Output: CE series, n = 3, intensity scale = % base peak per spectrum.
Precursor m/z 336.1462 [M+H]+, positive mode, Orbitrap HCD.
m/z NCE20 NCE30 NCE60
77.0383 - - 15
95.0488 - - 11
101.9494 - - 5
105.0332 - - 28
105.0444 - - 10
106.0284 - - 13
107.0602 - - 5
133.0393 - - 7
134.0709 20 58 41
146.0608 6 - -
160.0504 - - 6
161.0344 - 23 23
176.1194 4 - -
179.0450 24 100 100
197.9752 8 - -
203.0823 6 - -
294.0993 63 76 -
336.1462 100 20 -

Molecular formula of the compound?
C18H17N5O2
Assigned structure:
CC(C)n1ncc2ccc(NC(=O)c3cc(-c4ccco4)[nH]n3)cc21
